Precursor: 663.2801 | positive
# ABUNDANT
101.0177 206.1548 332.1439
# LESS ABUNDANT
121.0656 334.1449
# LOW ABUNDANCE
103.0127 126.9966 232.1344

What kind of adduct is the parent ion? [2M+H]+
What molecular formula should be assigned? C17H21N3O2S
Annotated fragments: 206.1548 C13H20NO+, 121.0656 C8H9O+, 101.0177 C3H5N2S+
Which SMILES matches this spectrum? COc1ccc(C2CCCCCN2C(=O)Nc2nccs2)cc1
Compound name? 2-(4-methoxyphenyl)-N-(1,3-thiazol-2-yl)azepane-1-carboxamide
MS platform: Bruker timsTOF Pro 2
Which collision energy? stepped 20/40/60 eV
CCS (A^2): 244.0
